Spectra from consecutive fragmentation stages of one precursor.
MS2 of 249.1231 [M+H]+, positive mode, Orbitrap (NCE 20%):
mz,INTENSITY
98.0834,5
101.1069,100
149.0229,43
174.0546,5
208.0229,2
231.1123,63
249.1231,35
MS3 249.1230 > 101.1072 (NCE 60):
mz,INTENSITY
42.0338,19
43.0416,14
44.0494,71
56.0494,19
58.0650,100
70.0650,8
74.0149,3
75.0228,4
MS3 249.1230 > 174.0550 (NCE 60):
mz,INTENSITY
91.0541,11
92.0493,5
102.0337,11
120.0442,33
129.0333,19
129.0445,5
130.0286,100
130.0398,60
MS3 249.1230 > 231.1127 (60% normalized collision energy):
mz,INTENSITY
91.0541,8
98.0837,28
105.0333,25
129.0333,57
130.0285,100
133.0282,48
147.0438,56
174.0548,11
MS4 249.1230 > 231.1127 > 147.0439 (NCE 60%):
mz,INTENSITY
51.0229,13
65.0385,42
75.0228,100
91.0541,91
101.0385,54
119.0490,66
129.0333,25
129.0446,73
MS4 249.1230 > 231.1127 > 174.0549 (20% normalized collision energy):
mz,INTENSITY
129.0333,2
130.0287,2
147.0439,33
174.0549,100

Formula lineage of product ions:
C13H17N2O3+ -(C8H4O3)-> C5H13N2+
C13H17N2O3+ -(C3H9NO)-> C10H8NO2+
C13H17N2O3+ -(H2O)-> C13H15N2O2+ -(C3H7N)-> C10H8NO2+
formula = C13H16N2O3
smiles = CN1CCN(C(=O)c2ccccc2C(=O)O)CC1
